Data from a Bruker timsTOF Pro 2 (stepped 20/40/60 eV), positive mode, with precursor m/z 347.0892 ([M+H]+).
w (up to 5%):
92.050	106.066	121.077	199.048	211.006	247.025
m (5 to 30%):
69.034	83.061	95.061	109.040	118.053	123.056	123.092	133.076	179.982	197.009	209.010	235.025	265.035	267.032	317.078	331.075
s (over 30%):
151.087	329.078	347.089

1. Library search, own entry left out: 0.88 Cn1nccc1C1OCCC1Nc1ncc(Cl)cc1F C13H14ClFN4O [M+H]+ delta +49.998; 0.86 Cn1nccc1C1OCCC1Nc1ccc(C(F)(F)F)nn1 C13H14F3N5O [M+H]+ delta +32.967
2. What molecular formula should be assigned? C14H14ClF3N4O
3. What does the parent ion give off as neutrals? H2O (water) to 329.078
4. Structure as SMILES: Cn1nccc1C1OCCC1Nc1ncc(C(F)(F)F)cc1Cl
5. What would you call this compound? 3-chloro-N-[(2S,3S)-2-(1-methyl-1H-pyrazol-5-yl)oxolan-3-yl]-5-(trifluoromethyl)pyridin-2-amine
